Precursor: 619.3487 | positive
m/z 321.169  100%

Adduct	[2M+Na]+
Formula	C17H22N4O
Precursor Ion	C34H44N8NaO2+
Instrument	Bruker timsTOF Pro 2
Collision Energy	40 eV
Ccs	258.1
